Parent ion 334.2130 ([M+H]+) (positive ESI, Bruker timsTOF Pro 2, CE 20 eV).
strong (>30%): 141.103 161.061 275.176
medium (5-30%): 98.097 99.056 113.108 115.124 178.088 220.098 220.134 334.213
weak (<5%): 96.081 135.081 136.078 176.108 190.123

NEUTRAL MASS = 333.2052
FRAGMENTS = 275.176 C16H23N2O2+; 178.088 C10H12NO2+; 161.061 C10H9O2+; 141.103 C7H13N2O+; 99.056 C4H7N2O+
FORMULA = C18H27N3O3
GROUPS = amide, methoxy, primary amine, benzene ring, piperidine
SMILES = COc1ccc(C(CC(=O)N2CCC(N)CC2C)NC(C)=O)cc1
